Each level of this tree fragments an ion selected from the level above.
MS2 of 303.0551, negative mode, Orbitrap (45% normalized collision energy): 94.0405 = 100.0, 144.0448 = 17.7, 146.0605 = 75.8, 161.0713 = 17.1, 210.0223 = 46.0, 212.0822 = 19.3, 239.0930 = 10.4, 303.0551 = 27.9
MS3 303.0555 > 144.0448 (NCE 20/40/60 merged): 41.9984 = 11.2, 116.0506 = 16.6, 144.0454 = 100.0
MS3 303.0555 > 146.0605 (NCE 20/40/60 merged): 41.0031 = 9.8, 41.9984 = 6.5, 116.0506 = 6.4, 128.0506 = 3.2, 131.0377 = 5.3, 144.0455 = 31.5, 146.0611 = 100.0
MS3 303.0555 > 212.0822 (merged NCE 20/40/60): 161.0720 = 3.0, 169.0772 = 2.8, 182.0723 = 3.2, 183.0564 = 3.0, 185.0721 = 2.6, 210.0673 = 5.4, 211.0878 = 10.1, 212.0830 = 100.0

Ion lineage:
C13H11N4O3S- -(C4H3N3O2S)-> C9H8NO-
Q: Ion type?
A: [M-H]-
Q: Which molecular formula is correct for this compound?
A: C13H12N4O3S
Q: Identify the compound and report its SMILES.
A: O=C1CCc2cc(S(=O)(=O)Nc3cccnn3)ccc2N1
